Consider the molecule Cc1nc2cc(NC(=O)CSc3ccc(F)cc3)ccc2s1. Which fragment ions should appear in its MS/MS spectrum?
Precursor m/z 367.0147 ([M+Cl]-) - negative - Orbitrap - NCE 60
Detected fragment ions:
major (>30%):
127.0015	141.0175 [C7H6FS-]	95.0297 [C6H4F-]
